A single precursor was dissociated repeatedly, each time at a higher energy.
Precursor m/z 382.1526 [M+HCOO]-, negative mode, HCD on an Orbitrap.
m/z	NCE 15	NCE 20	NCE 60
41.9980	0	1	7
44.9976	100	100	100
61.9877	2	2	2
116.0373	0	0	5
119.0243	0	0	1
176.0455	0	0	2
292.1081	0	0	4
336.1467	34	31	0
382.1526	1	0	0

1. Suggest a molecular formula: C18H19N5O2
2. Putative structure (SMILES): c1cc(Oc2nnnn2-c2ccc(C(N)=O)cc2)ccc1C(C)(C)C
